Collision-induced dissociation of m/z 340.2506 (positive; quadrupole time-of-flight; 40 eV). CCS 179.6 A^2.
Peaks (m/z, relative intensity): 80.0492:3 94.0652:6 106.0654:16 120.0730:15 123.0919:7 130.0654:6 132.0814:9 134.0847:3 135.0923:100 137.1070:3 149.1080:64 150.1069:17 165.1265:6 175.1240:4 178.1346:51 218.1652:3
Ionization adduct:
[M+H]+
Q: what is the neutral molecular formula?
C20H29N5
Inferred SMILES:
CN(Cc1ccnc(N(C)C)c1)CC1CCN(C)C1c1cccnc1
